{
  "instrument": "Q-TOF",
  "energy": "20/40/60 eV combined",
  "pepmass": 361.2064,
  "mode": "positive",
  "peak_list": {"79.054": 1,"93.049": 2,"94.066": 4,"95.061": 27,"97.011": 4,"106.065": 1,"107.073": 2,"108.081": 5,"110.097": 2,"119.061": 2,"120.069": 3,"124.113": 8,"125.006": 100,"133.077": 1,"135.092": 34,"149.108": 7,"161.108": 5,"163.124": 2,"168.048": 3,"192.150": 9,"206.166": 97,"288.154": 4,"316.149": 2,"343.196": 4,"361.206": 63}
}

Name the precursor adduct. [M+H]+
What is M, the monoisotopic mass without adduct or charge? 360.1984
Which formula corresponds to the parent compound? C19H28N4OS
Annotated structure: CCN1CCCC(CN(C)C(=O)c2sccc2C)C1c1cnn(C)c1
